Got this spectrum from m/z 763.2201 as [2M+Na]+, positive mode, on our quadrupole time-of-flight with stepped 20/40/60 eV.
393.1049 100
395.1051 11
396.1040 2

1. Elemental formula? C20H19FN2O2S
